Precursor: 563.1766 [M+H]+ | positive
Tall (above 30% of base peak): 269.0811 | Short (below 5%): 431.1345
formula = C27H30O13
fragments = 431.1345 C22H23O9+; 269.0811 C16H13O4+
np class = Shikimates and Phenylpropanoids / Isoflavonoids
groups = alcohol, methoxy, glycoside, benzene ring
smiles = COc1ccc(-c2coc3cc(OC4OC(CO)C(O)C(O)C4OC4OCC(O)(CO)C4O)ccc3c2=O)cc1
name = Glycyroside
main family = Fabaceae
instrument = Orbitrap ID-X
collision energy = 20% (normalized)
